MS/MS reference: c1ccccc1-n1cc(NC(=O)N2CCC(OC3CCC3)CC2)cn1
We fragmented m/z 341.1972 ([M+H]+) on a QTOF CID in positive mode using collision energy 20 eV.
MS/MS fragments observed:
341.1978 100 C19H25N4O2+
186.0666 71 C10H8N3O+
138.1282 63 C9H16N+
84.0804 35 C5H10N+
182.1184 30 C10H16NO2+
269.1400 25 C15H17N4O+
128.0711 17 C6H10NO2+
156.1386 16 C9H18NO+
287.1503 7 C15H19N4O2+
227.0919 5 C12H11N4O+
240.1138 5 C14H14N3O+
110.0967 3 C7H12N+
